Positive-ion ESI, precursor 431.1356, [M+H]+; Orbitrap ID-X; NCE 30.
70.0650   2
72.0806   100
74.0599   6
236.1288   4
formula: C20H22ClF3N2O3
smiles: CCOc1cccc(OCCN(C)C)c1C(=O)Nc1ccc(Cl)c(C(F)(F)F)c1
